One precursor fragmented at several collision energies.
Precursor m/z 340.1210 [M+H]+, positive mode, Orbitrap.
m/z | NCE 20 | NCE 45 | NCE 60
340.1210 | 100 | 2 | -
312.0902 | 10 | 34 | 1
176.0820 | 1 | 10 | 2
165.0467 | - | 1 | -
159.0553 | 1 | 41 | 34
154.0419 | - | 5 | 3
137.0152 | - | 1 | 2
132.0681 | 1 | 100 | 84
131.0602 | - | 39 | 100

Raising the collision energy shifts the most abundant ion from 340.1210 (C19H19ClN3O+) to 131.0602 (C8H7N2+).
1. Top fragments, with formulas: 312.0902 C17H15ClN3O+, 159.0553 C9H7N2O+, 132.0681 C8H8N2+, 131.0602 C8H7N2+
2. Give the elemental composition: C19H18ClN3O
3. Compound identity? N-[1-(4-chlorophenyl)cyclobutyl]-2-{1H-pyrrolo[2,3-b]pyridin-3-yl}acetamide
4. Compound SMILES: O=C(Cc1c[nH]c2ncccc12)NC1(c2ccc(Cl)cc2)CCC1
